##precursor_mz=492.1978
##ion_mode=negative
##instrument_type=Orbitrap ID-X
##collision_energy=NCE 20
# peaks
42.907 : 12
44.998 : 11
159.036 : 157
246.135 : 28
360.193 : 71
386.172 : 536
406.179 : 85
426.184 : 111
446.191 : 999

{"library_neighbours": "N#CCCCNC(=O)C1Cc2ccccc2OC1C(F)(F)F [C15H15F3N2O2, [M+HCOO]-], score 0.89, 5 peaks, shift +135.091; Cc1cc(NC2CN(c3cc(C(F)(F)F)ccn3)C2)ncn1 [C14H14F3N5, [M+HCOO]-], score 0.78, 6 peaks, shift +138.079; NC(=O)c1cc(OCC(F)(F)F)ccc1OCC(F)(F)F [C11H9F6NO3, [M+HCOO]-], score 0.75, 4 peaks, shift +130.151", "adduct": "[M+HCOO]-", "neutral_mass": "447.1994", "candidate_formulas": "C21H24F3N7O (+0.3 ppm), C16H38N3O5PS2 (+1.2 ppm), C22H35ClFNO3S (-3.2 ppm); 78 CHNOPSFCl formulas within 5 ppm", "formula": "C21H24F3N7O", "fragments": "446.191 C21H23F3N7O-; 426.184 C21H22F2N7O-; 406.179 C21H21FN7O-; 386.172 C21H20N7O-; 360.193 C20H22N7-; 159.036 C9H4FN2-", "groups": "amide, nitrile, benzene ring, trifluoromethyl", "smiles": "FC(F)(F)c1cc(C#N)ccc1CNC(=O)C1CCCC(Nc2nc(C)nc(NC)n2)C1"}
